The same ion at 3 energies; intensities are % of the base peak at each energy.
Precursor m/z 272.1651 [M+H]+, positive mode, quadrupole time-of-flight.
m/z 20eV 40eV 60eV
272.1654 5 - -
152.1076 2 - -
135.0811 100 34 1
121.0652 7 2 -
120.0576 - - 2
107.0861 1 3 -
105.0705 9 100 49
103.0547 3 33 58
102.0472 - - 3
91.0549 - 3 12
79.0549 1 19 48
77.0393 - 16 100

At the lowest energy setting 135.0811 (C9H11O+) is the base peak; at the highest, 77.0393 (C6H5+) is.
- Which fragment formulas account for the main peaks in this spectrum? 135.0811 C9H11O+, 105.0705 C8H9+, 103.0547 C8H7+, 91.0549 C7H7+, 79.0549 C6H7+, 77.0393 C6H5+
- Which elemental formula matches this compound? C17H21NO2
- Structure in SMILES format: OCC(NCc1cccc(OC)c1C)c1ccccc1
